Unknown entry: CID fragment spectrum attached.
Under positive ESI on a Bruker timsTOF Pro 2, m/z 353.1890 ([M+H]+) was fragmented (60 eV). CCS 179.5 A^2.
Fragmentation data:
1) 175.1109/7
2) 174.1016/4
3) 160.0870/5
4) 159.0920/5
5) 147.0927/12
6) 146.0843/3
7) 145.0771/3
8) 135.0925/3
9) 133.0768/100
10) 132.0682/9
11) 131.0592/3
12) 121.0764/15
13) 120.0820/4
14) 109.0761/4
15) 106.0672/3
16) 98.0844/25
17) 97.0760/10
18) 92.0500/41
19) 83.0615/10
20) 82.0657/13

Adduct [M+H]+ -> M = 353.1890 - 1.0073 = 352.1817 Da
formula_candidates=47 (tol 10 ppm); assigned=C19H21FN6; error=+1.6 ppm; rdbe=12
Which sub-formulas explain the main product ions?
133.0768 C8H9N2+, loss of C11H13FN4
121.0764 C7H9N2+, loss of C12H13FN4
98.0844 C5H10N2+, loss of C14H12FN4
92.0500 C6H6N+, loss of C13H16FN5
82.0657 C5H8N+, loss of C14H14FN5
Bond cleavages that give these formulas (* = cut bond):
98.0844 *N1CCN(C)CC1
92.0500 *Cc1cccnc1*
82.0657 *CCN(C)CC*
So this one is 8-fluoro-N-{[2-(4-methylpiperazin-1-yl)pyridin-3-yl]methyl}quinazolin-4-amine, C19H21FN6, with SMILES CN1CCN(c2ncccc2CNc2ncnc3c(F)cccc23)CC1.
Isomers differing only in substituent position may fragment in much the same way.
